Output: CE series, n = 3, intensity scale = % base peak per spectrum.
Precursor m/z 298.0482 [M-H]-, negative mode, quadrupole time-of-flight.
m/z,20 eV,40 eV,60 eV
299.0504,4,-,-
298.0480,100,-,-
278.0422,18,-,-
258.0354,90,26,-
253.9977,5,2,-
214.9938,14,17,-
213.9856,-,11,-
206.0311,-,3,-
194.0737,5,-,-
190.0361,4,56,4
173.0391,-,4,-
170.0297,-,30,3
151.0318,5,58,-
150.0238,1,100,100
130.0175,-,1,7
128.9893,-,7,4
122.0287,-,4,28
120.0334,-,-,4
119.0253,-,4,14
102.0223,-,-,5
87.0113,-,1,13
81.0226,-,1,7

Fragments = 278.0422 C9H10F2N3O3S-, 258.0354 C9H9FN3O3S-, 214.9938 C7H4FN2O3S-, 213.9856 C7H3FN2O3S-, 151.0318 C7H4FN2O-, 119.0253 C6H3N2O-
Formula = C9H12F3N3O3S
Name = 4-(dimethylsulfamoyl)-N-(2,2,2-trifluoroethyl)-1H-pyrrole-2-carboxamide
Smiles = CN(C)S(=O)(=O)c1c[nH]c(C(=O)NCC(F)(F)F)c1
